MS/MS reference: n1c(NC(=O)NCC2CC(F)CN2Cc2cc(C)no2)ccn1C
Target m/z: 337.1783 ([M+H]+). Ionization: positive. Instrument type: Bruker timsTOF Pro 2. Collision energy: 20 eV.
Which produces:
98.0720[0.162], 124.0514[0.204], 197.1092[0.684], 214.1357[1.000], 240.1154[0.370], 337.1793[0.297]
CCS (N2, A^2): 178.6
